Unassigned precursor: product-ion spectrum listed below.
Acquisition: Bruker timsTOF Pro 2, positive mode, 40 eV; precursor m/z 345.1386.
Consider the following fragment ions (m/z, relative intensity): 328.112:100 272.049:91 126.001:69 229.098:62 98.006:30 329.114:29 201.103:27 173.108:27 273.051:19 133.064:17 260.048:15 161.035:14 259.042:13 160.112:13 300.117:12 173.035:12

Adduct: [M+H]+
Neutral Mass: 344.1307
Precursor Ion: C17H21N4O2S+
Fragments: 328.112 C17H18N3O2S+, 272.049 C13H10N3O2S+, 126.001 C5H4NOS+
Neutral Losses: H3N (ammonia) to 328.112
Formula: C17H20N4O2S
Rdbe: 10
Groups: amide, aniline nitrogen, benzene ring, piperidine, thiazole
Smiles: O=C(Nc1ccc(C(N)=O)c(N2CCCCC2)c1)c1cnc(C)s1
